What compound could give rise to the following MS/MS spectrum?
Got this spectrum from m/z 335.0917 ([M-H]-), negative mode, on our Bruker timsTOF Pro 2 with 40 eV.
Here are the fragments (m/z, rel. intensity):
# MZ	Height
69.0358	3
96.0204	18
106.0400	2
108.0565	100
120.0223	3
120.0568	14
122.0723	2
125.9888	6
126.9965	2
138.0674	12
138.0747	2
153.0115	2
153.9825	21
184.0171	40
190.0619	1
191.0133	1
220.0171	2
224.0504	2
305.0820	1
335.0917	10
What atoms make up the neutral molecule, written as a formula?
C15H17ClN4O3
Name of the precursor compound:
3-chloro-4-methoxy-N-{[(2S,3S)-2-(1H-1,2,4-triazol-5-yl)oxolan-3-yl]methyl}benzamide
Any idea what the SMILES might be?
COc1ccc(C(=O)NCC2CCOC2c2ncn[nH]2)cc1Cl
